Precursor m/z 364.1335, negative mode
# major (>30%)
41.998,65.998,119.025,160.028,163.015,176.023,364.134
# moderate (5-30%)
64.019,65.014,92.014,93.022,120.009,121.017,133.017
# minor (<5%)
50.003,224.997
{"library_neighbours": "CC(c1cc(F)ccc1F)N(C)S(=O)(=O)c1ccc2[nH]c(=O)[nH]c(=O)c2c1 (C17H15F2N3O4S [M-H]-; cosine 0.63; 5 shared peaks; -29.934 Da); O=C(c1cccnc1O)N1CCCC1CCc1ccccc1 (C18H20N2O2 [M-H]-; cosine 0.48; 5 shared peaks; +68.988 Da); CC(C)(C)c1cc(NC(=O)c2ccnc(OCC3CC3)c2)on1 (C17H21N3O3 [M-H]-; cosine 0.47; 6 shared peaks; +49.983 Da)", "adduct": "[M-H]-", "neutral_mass": "365.1409", "formula": "C17H23N3O4S", "fragments": "224.997 C8H5N2O4S-, 160.028 C8H4N2O2-, 41.998 CNO-", "groups": "sulfonamide; benzene ring; pyrimidine", "smiles": "C1CCCCC1C(C)N(C)S(=O)(=O)c1ccc2[nH]c(=O)[nH]c(=O)c2c1", "instrument": "Orbitrap ID-X, MSn scans merged into one pseudo-MS2", "collision_energy": "merged NCE 20/40/45/60"}
